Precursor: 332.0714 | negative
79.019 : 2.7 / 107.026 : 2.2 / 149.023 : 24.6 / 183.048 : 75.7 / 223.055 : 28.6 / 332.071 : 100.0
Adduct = [M-H]-
Formula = C15H15N3O4S
Smiles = CC(C)c1ccc(S(=O)(=O)Nc2nnc(-c3ccco3)o2)cc1
Instrument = Bruker timsTOF Pro 2
Collision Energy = 20 eV
Ccs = 181.6
